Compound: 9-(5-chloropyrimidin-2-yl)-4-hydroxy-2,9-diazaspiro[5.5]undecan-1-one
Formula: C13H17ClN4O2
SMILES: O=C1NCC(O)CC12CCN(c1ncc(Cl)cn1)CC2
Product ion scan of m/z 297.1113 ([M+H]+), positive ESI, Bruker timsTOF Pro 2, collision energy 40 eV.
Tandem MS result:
Major, 30-100% | 142.018 [C5H5ClN3+] 232.064 [C12H11ClN3+] 234.080 [C12H13ClN3+] 249.091 [C12H14ClN4+]
Moderate, 5-30% | 105.071 [C8H9+] 110.097 [C7H12N+] 120.082 [C8H10N+] 122.097 [C8H12N+] 156.033 [C6H7ClN3+] 168.033 [C7H7ClN3+] 168.103 [C9H14NO2+] 192.033 [C9H7ClN3+] 208.065 [C10H11ClN3+] 224.060 [C10H11ClN3O+] 295.096 297.112 [C13H18ClN4O2+]
